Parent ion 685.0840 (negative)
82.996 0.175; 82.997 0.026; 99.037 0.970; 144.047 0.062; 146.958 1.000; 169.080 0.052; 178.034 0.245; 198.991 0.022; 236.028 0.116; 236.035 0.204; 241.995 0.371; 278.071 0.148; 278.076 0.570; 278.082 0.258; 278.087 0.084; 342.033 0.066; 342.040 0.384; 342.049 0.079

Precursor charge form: [2M-H]-. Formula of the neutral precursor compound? C13H14FN3O3S2. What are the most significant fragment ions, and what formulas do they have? 146.958 C4H3O2S2-; 82.996 C4H3S-. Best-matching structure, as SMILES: Cc1[nH]nc(C(=O)NC2CC(C)S(=O)(=O)c3sccc32)c1F. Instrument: Bruker timsTOF Pro 2. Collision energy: 60 eV. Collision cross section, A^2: 237.3.
